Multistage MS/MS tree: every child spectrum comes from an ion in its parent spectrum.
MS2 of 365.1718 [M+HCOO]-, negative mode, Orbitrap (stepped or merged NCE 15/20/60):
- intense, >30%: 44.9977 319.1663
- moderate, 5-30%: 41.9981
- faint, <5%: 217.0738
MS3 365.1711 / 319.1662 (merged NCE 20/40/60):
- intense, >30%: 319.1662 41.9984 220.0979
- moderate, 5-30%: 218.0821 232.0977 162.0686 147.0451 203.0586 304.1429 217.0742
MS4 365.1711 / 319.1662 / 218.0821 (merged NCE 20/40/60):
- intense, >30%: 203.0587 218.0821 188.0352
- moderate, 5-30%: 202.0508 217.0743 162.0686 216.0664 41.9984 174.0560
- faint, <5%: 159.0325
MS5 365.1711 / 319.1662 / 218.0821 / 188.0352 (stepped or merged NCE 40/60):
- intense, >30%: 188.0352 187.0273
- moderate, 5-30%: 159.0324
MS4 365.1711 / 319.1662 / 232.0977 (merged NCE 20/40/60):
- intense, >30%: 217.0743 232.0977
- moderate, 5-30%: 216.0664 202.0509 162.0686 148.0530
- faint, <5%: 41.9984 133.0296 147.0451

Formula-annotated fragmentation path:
C18H25N2O6-, minus CH2O2 gives C17H23N2O4-, minus C5H11NO gives C12H12NO3-, minus C2H6 gives C10H6NO3-
C18H25N2O6-, minus CH2O2 gives C17H23N2O4-, minus C4H9NO gives C13H14NO3-
- Write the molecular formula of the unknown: C17H24N2O4
- Give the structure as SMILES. C=CCc1cc(C(=O)NCCCC(=O)NC)cc(OC)c1OC
